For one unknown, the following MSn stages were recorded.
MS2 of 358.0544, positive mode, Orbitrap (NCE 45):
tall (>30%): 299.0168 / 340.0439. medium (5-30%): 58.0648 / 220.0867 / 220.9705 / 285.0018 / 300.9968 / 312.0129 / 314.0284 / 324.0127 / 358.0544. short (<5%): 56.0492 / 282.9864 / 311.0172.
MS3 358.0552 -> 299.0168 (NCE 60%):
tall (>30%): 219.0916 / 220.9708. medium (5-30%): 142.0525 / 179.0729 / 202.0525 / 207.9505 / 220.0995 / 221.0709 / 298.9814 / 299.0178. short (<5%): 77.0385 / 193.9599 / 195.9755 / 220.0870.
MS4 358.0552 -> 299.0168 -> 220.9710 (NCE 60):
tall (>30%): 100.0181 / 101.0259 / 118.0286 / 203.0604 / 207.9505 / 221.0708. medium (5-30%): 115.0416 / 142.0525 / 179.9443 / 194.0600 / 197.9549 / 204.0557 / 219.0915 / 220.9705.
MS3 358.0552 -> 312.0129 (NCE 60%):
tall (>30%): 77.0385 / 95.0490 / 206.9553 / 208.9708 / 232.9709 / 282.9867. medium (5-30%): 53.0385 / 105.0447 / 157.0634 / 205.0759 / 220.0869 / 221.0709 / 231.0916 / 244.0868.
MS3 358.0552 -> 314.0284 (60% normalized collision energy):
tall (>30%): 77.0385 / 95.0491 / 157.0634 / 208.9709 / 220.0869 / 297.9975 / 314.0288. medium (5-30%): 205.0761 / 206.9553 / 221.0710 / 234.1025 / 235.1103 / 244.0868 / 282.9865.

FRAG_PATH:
C17H17BrN3O+ -(C2H5NO)-> C15H12BrN2+ -(C6H6)-> C9H6BrN2+
C17H17BrN3O+ -(C2H6O)-> C15H11BrN3+
C17H17BrN3O+ -(C2H4O)-> C15H13BrN3+
Question: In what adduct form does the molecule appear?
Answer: [M+H]+
Question: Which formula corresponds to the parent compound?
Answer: C17H16BrN3O
Question: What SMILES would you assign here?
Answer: CN(CCO)c1nc(-c2ccccc2)c2cc(Br)ccc2n1
